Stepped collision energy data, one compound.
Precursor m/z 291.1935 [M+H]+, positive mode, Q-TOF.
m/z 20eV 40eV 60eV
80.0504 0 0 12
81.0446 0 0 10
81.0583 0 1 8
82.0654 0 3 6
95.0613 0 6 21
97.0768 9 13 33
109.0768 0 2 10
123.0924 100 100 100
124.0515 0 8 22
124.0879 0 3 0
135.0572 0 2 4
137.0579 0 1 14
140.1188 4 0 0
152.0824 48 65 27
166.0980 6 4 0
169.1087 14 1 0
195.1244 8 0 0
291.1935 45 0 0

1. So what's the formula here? C14H22N6O
2. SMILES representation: CCc1nn(C)cc1NC(=O)NC(C)c1cnn(C)c1C
